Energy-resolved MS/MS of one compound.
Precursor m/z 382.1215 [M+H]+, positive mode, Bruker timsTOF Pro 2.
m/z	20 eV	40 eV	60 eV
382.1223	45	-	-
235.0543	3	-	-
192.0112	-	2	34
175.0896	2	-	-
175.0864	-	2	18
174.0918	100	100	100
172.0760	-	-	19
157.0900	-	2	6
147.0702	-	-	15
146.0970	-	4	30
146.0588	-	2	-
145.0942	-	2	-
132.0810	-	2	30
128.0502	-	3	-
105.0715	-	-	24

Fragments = 192.0112 C9H6NO2S+, 175.0864 C10H11N2O+, 174.0918 C11H12NO+, 172.0760 C11H10NO+, 146.0970 C10H12N+, 132.0810 C9H10N+, 105.0715 C8H9+
Formula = C20H19N3O3S
Smiles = Cc1oc(-c2cccs2)nc1C(=O)NC(C)c1ccc2c(c1)CCC(=O)N2
